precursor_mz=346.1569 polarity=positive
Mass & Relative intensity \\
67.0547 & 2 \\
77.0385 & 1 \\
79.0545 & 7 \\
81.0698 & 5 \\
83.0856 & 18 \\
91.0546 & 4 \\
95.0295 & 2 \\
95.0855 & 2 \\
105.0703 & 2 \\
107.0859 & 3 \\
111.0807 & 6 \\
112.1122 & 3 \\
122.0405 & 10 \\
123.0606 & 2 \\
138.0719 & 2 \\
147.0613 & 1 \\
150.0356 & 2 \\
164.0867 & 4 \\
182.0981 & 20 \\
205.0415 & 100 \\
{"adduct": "[M+H]+", "candidate_formulas": "C11H26ClFN5O2P (-0.1 ppm), C18H20FN3O3 (+2.2 ppm), C15H27ClF3NS (-2.5 ppm), C14H26ClF2NO4 (-6.4 ppm), C15H24FN3O3S (-7.6 ppm); 59 CHNOPSFCl formulas within 10 ppm", "formula": "C18H20FN3O3", "smiles": "CC1CC2(CO1)CC(NC(=O)c1nn(-c3ccc(F)cc3)cc1O)C2", "instrument": "Bruker timsTOF Pro 2", "collision_energy": "40 eV", "ccs": "191.0"}
